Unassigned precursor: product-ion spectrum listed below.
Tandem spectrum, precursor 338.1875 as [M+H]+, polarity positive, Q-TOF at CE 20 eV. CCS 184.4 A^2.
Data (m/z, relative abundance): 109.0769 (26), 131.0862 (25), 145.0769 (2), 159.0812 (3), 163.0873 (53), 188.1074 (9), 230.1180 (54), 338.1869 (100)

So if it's [M+H]+, the molecule itself is 338.1875 - 1.0073 = 337.1802 Da.
formula_candidates=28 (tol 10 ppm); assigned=C20H23N3O2; error=+3.5 ppm; rdbe=11
Observed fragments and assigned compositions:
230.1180 C14H16NO2+, loss of C6H8N2
188.1074 C12H14NO+, loss of C8H10N2O
163.0873 C9H11N2O+, loss of C11H13NO
159.0812 C11H11O+, loss of C9H13N3O
131.0862 C10H11+, loss of C10H13N3O2
109.0769 C6H9N2+, loss of C14H15NO2
Fragmentation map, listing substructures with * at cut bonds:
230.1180 *C(=O)CCNC(=O)C1(c2ccccc2)CCC1
188.1074 *CNC(=O)C1(c2ccccc2)CCC1
163.0873 *CCC(=O)Nc1cccc(C)n1
159.0812 *C(=O)C1(c2ccccc2)CCC1
In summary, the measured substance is Cc1cccc(NC(=O)CCNC(=O)C2(c3ccccc3)CCC2)n1, of composition C20H23N3O2.
